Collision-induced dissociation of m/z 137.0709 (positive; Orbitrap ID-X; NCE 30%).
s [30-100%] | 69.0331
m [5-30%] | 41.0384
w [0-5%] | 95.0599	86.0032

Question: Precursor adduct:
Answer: [M+H-H2O]+
Question: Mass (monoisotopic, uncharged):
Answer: 154.0742
Question: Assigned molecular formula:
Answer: C7H10N2O2
Question: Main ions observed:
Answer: 95.0599 C5H7N2+; 69.0331 C4H5O+; 41.0384 C3H5+
